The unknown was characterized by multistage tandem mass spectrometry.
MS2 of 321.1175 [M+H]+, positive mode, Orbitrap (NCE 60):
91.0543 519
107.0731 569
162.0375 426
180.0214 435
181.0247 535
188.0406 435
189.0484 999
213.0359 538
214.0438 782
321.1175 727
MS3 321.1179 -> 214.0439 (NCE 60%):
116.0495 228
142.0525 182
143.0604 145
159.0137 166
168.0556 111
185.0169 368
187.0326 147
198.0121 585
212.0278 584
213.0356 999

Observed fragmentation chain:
C18H17N4S+ -(C7H9N)-> C11H8N3S+
Which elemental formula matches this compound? C18H16N4S. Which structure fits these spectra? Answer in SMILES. Cc1cccc(Nc2ncnc3c2sc2c(C)cc(C)nc23)c1.
